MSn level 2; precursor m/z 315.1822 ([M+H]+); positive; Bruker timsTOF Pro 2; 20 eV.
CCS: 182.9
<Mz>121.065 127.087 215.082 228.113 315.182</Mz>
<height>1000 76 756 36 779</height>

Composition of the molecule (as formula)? C17H22N4O2. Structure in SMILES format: O=C(c1cnn(Cc2ccc(OC)cc2)c1)N1CCC(CN)C1.
